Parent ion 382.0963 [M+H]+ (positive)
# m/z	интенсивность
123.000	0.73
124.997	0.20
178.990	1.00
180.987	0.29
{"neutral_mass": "381.0880", "formula": "C20H16ClN3O3", "smiles": "Cc1c(NC(=O)c2cc3cc(Cl)ccc3o2)c(=O)n(-c2ccccc2)n1C", "instrument": "Bruker timsTOF Pro 2", "collision_energy": "60 eV", "ccs": "194.0"}
